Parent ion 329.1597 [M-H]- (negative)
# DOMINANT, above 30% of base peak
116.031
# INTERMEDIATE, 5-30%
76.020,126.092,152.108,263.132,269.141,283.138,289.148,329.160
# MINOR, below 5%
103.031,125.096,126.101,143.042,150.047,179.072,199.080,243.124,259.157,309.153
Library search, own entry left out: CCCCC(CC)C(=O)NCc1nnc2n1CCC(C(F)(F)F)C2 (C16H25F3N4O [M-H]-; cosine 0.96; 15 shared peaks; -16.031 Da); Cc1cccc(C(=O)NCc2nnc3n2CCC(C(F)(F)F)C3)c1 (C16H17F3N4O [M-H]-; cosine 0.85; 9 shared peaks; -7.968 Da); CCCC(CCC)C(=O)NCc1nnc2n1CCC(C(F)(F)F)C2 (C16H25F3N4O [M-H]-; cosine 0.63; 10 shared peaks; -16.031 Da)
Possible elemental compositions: C10H27N4O6P (+0.5 ppm), C15H21F3N4O (+0.7 ppm), C12H22N6O5 (+5.5 ppm), C15H27ClN4S (+7.5 ppm); 44 CHNOPSFCl formulas within 10 ppm
Neutral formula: C15H21F3N4O
What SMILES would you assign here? O=C(NCc1nnc2n1CCC(C(F)(F)F)C2)C1CCCCC1
Instrument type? Bruker timsTOF Pro 2
Energy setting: 40 eV
CCS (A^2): 178.4
